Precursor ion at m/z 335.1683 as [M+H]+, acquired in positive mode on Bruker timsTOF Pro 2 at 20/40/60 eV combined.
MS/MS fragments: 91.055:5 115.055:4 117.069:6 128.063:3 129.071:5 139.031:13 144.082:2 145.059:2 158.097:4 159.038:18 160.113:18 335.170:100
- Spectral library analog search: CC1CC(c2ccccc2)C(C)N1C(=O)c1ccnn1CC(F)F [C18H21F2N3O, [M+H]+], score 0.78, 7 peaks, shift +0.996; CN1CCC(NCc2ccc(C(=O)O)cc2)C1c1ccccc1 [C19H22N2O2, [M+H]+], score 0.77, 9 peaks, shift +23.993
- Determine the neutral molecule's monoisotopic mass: 334.1605
- Formula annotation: C17H20F2N4O
- Which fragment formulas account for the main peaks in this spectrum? 159.038 C6H5F2N2O+, 139.031 C6H4FN2O+, 117.069 C9H9+
- Which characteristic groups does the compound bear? amide, tertiary amine, benzene ring, pyrrolidine, pyrazole
- Deduced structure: CN1CC(NC(=O)c2ccnn2CC(F)F)C(c2ccccc2)C1
